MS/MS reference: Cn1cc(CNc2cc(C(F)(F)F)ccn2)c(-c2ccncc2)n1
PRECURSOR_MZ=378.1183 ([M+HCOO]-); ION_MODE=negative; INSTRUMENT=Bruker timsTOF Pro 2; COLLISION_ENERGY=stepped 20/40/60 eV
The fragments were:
mid-size peaks, 5-30%: [115.042, 158.072 [C9H8N3-]]
big peaks, 30-100%: [332.113 [C16H13F3N5-]]
